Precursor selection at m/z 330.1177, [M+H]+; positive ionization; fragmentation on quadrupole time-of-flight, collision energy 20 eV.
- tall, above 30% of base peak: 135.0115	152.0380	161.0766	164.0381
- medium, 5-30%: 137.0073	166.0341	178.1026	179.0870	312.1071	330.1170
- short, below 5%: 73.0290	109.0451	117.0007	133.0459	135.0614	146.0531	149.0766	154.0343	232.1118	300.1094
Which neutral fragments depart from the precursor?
H2O (water) to 312.1071
Deduce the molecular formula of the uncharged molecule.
C15H20FNO4S
Report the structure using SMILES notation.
c1cc(C2OCCC2CNC(=O)CCS(C)(=O)=O)ccc1F
